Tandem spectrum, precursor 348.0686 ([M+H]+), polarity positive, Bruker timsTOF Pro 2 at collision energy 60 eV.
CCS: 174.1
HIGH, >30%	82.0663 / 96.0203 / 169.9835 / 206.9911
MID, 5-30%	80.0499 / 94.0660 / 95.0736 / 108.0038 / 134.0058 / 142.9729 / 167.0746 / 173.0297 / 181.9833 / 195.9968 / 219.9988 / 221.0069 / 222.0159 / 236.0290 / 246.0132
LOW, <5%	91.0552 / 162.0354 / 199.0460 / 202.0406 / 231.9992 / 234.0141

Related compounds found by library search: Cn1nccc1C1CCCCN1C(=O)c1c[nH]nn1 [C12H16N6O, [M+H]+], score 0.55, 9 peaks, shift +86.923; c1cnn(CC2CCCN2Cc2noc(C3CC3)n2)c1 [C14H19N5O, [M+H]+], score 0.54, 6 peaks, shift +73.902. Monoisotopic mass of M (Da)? 347.0608. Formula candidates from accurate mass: C15H14ClN5OS (+1.6 ppm), C10H14ClF4N5S (+5.4 ppm), C12H17F4NO2S2 (-6.8 ppm); 101 CHNOPSFCl formulas within 10 ppm. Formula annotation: C15H14ClN5OS. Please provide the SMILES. O=C(c1c[nH]nn1)N1CCC(c2nc3cc(Cl)ccc3s2)CC1.
